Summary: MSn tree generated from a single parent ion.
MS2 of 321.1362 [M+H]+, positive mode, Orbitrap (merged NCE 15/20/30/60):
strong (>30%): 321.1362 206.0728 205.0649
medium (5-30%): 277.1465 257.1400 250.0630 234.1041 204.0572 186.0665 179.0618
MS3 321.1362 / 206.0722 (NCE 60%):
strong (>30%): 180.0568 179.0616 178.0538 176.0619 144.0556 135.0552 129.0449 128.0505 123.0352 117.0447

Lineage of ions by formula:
C15H18FN4O3+, minus C5H9NO2 gives C10H9FN3O+
Formula	C15H17FN4O3
Class	Organoheterocyclic compounds > Diazanaphthalenes > Naphthyridines
Smiles	CCn1cc(C(=O)O)c(=O)c2cc(F)c(N3CCNCC3)nc21
Name	enoxacin
